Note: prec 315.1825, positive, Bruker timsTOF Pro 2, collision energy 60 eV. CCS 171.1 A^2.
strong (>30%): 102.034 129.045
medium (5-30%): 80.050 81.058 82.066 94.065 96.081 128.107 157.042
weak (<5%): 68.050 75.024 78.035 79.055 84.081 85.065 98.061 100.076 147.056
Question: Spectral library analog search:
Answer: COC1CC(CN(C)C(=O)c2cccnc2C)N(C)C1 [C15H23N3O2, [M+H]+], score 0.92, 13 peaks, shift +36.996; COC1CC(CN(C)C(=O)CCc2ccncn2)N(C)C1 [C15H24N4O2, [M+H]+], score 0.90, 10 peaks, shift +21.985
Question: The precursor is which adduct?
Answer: [M+H]+
Question: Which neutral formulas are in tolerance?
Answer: C9H24ClFN8O (+2.1 ppm), C15H27N2O3P (-2.2 ppm), C8H24FN8O2P (+2.7 ppm), C17H22N4O2 (+3.0 ppm), C12H23ClN8 (+5.7 ppm); 28 CHNOPSFCl formulas within 10 ppm
Question: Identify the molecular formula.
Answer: C17H22N4O2
Question: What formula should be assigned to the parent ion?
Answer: C17H23N4O2+
Question: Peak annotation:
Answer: 157.042 C9H5N2O+, 129.045 C8H5N2+, 128.107 C7H14NO+, 96.081 C6H10N+, 94.065 C6H8N+, 82.066 C5H8N+, 81.058 C5H7N+, 80.050 C5H6N+
Question: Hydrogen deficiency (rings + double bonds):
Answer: 9
Question: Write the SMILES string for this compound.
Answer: c1ccc(C(=O)N(C)CC2CC(OC)CN2C)c2nccnc12
Question: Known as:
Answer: N-{[(2S,4S)-4-methoxy-1-methylpyrrolidin-2-yl]methyl}-N-methylquinoxaline-5-carboxamide
